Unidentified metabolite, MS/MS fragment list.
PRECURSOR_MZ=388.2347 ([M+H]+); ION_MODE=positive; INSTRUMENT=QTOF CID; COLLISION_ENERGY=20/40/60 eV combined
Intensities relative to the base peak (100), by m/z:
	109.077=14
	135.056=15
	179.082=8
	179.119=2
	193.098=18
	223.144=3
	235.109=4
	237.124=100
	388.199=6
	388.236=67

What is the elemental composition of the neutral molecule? C20H29N5O3
Identify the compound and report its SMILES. O(C)CCn1nc(C(=O)N2CCCc3c(cnn3C)C2)c2c1C(C)OC(C)C2
